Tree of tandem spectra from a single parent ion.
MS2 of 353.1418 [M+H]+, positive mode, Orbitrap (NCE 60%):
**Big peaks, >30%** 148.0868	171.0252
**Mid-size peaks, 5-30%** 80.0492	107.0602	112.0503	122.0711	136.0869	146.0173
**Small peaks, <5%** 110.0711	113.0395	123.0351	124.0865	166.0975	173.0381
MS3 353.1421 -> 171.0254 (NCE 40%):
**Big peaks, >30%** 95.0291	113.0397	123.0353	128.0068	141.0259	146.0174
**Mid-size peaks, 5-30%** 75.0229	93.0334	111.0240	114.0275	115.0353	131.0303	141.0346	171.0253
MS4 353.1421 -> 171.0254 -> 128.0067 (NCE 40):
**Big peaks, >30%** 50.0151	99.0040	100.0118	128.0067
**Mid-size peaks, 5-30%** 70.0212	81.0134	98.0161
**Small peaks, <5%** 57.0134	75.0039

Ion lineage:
C16H19F2N4O3+ -(C8H14N4O)-> C8H5F2O2+ -(C2H3O)-> C6H2F2O+
formula: C16H18F2N4O3
smiles: COc1ccc(F)c(C(=O)NCC2CCC(c3n[nH]c(C)n3)O2)c1F
